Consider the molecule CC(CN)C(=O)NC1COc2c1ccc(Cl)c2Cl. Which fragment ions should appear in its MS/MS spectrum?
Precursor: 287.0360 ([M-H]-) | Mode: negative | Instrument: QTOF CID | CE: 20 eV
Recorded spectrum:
|mass|Abund|annotation|
|:---|:---|:---|
|72.0461|29|C3H6NO-|
|101.0721|37|C4H9N2O-|
|160.9561|33|C6H3Cl2O-|
|174.9727|54|C7H5Cl2O-|
|186.9722|30|C8H5Cl2O-|
|200.9747|23||
|201.9832|392|C8H6Cl2NO-|
|213.9829|104|C9H6Cl2NO-|
|244.0308|361|C11H12Cl2NO-|
|258.0101|22|C11H10Cl2NO2-|
|270.0098|35|C12H10Cl2NO2-|
|287.0370|1000|C12H13Cl2N2O2-|
